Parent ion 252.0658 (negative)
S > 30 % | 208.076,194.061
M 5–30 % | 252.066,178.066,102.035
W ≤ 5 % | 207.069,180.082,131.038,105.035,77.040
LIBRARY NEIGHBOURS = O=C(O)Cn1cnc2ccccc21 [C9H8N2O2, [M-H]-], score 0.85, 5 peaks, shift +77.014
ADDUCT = [M-H]-
NEUTRAL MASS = 253.0739
FORMULA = C15H11NO3
PRECURSOR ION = C15H10NO3-
FRAGMENTS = 208.076 C14H10NO-; 194.061 C13H8NO-; 178.066 C13H8N-
CLASS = Organoheterocyclic compounds > Quinolines and derivatives > Benzoquinolines
NAME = Cridanimod
SMILES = O=C(O)Cn1c2ccccc2c(=O)c2ccccc21
INSTRUMENT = Orbitrap ID-X, MSn scans merged into one pseudo-MS2
COLLISION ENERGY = NCE 15/20/40/60 merged
